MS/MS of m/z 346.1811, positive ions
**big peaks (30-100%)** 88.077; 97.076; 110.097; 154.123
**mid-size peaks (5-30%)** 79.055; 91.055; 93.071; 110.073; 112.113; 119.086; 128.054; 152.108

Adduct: [M+H]+
Formula: C15H27N3O4S
Rdbe: 4
Name: 3-[(2-methoxyethyl)({9-oxa-2-azaspiro[5.5]undecane-2-sulfonyl})amino]propanenitrile
Smiles: COCCN(CCC#N)S(=O)(=O)N1CCCC2(CCOCC2)C1
Instrument: Bruker timsTOF Pro 2
Collision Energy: 40 eV
